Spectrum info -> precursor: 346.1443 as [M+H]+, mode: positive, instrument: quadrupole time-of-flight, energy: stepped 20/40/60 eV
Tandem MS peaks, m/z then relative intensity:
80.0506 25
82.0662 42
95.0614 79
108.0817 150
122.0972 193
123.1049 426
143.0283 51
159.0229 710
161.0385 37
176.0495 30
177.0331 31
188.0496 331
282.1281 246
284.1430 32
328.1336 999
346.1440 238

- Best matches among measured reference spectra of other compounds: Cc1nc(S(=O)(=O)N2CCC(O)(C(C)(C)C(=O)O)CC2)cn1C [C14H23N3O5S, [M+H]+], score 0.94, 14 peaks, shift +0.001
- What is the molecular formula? C14H23N3O5S
- Which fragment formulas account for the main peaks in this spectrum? 328.1336 C14H22N3O4S+; 284.1430 C13H22N3O2S+; 282.1281 C13H20N3O2S+; 143.0283 C5H7N2OS+; 123.1049 C8H13N+; 122.0972 C8H12N+; 95.0614 C5H7N2+; 82.0662 C5H8N+
- What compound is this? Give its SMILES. C(C)n1cnc(S(=O)(=O)N2CCC(O)(C(C)(C)C(=O)O)CC2)c1
